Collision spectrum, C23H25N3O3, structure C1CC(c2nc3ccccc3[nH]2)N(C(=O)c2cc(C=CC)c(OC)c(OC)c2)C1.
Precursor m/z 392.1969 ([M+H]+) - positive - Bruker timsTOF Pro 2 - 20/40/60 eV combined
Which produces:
strong (>30%): 205.087 [C12H13O3+] 392.197 [C23H26N3O3+]
medium (5-30%): 91.054 [C7H7+] 119.050 [C8H7O+] 146.073 [C8H8N3+] 147.045 [C9H7O2+] 162.068 171.092 [C11H11N2+] 177.092 [C11H13O2+]
weak (<5%): 115.055 [C9H7+] 131.050 [C9H7O+] 133.065 [C9H9O+]
CCS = 206.3
